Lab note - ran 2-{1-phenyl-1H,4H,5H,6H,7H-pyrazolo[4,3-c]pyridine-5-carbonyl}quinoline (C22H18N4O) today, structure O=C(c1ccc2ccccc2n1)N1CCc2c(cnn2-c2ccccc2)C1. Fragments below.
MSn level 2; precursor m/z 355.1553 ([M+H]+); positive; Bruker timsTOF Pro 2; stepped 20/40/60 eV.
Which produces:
183.0926 (100, C12H11N2+), 355.1560 (84, C22H19N4O+), 128.0508 (65, C9H6N+), 182.0847 (19, C12H10N2+), 156.0682 (15, C10H8N2+), 185.0720 (12, C11H9N2O+), 168.0696 (9, C11H8N2+), 166.0660 (8, C12H8N+), 181.0771 (8, C12H9N2+), 167.0729 (7, C12H9N+), 171.0927 (7, C11H11N2+), 143.0741 (3), 117.0591 (3), 101.0393 (3), 154.0663 (3, C11H8N+)
